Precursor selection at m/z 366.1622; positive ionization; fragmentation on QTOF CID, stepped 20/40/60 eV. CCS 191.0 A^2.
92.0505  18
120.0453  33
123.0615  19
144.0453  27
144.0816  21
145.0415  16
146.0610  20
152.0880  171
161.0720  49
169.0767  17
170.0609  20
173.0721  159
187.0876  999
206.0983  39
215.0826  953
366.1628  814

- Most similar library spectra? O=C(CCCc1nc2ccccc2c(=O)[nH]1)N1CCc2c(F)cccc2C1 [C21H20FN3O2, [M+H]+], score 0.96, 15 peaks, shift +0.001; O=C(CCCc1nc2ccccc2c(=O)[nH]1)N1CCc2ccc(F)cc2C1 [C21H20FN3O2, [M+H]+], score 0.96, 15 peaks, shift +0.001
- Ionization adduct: [M+H]+
- Neutral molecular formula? C21H20FN3O2
- Any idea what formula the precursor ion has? C21H21FN3O2+
- Which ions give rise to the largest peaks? 215.0826 C12H11N2O2+, 206.0983 C12H13FNO+, 152.0880 C9H11FN+
- Identify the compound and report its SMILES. Fc1ccc2c(c1)CCN(C(=O)CCCc1nc3ccccc3c(=O)[nH]1)C2
